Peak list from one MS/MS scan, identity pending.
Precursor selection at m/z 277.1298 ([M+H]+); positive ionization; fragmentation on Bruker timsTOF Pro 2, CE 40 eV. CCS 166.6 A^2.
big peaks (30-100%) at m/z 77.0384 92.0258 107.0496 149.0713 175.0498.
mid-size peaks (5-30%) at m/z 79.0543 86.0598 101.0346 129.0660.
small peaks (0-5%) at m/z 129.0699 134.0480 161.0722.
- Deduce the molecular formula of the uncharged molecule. C13H16N4O3
- 2D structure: c1c(OC)cccc1-c1noc(NCC(=O)NCC)n1
